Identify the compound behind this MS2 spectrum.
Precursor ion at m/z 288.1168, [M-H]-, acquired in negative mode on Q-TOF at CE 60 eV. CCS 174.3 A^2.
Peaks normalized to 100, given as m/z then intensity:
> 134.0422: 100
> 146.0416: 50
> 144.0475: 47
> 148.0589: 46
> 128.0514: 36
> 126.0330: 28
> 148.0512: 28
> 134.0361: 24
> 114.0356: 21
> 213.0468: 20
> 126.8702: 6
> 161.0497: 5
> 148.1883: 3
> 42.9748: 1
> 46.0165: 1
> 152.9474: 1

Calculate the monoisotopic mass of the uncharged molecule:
289.1227
Best-matching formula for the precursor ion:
C15H15FN3O2-
What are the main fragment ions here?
148.0589 C9H7FN-, 146.0416 C9H5FN-, 134.0422 C8H5FN-
Composition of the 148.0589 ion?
C9H7FN-
m/z 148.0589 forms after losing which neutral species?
C6H8N2O2
Provide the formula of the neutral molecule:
C15H16FN3O2
Index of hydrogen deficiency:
9
Which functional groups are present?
amide; lactam; benzene ring; indole; aryl fluoride
Resolved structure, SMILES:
CCN1CN(C(=O)Cc2c[nH]c3cc(F)ccc23)CC1=O
What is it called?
3-ethyl-1-[2-(6-fluoro-1H-indol-3-yl)acetyl]imidazolidin-4-one
